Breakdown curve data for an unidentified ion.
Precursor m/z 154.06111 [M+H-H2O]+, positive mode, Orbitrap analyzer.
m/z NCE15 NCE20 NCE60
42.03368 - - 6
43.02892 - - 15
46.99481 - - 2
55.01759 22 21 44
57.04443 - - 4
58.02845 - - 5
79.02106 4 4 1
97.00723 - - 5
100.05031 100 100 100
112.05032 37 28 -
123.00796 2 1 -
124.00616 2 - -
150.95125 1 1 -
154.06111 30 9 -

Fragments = 112.05032 C4H6N3O+, 100.05031 C3H6N3O+, 55.01759 C3H3O+
Formula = C6H9N3O3
Smiles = Cn1cnn(CCC(=O)O)c1=O
